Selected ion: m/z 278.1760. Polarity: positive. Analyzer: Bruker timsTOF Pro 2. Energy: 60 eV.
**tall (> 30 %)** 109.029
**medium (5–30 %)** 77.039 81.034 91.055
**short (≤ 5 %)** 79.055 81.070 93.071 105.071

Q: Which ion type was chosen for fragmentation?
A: [M+H]+
Q: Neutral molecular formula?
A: C16H23NO3
Q: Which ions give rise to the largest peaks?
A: 109.029 C6H5O2+, 81.034 C5H5O+, 77.039 C6H5+
Q: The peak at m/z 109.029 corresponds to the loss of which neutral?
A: C10H19NO
Q: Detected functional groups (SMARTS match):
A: amide, alcohol, pyrrolidine, furan
Q: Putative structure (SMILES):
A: Cc1cc(C(=O)N2CCCC2C2CCCCC2O)co1
Q: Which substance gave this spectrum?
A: 2-[1-(5-methylfuran-3-carbonyl)pyrrolidin-2-yl]cyclohexan-1-ol
